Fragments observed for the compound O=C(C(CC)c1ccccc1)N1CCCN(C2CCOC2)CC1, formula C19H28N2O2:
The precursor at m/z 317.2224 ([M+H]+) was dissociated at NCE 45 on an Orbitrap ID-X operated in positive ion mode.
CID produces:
m/z 91.0538;1000[C7H7+]  119.0850;722[C9H11+]  171.1492;449[C9H19N2O+]  204.1381;204[C13H18NO+]
